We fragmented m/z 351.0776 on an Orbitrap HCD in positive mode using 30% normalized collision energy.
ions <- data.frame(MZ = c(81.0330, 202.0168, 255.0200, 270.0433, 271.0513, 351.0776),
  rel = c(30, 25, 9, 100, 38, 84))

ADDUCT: [M+Na]+
NEUTRAL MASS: 328.0882
PRECURSOR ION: C17H16N2NaO3S+
FRAGMENTS: 271.0513 C12H12N2NaO2S+; 270.0433 C12H11N2NaO2S+; 255.0200 C11H8N2NaO2S+; 202.0168 C8H7N2NaOS+; 81.0330 C5H5O+
FORMULA: C17H16N2O3S
GROUPS: amide; methoxy; benzene ring; furan; thiazole
SMILES: c1ccc(CN(C(=O)C2CC2)c2nc3c(OC)cccc3s2)o1
